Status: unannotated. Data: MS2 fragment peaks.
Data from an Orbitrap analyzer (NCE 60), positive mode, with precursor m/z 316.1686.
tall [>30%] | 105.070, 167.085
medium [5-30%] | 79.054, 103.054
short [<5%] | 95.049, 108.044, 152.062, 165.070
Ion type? [M+H]+. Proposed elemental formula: C22H21NO. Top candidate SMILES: CC(NC(=O)Cc1ccc(-c2ccccc2)cc1)c1ccccc1.
